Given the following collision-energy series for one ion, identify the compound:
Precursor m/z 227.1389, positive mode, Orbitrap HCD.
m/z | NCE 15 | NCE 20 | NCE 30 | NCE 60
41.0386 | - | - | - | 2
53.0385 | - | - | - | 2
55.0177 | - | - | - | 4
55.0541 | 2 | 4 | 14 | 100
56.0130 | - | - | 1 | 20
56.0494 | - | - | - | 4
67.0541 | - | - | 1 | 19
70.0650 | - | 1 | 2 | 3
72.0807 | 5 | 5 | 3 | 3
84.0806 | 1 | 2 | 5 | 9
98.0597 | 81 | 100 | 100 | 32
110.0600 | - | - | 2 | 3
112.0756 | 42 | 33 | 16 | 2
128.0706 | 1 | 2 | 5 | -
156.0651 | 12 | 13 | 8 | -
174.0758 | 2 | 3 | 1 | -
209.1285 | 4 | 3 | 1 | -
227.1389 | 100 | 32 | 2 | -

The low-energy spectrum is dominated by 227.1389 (C11H19N2O3+), the high-energy spectrum by 55.0541 (C4H7+).
1. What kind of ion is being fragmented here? [M+H]+
2. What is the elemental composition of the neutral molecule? C11H18N2O3
3. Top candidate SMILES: O=C(O)C1CCN(C(=O)N2CCCC2)CC1
4. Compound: 1-(pyrrolidine-1-carbonyl)piperidine-4-carboxylic acid
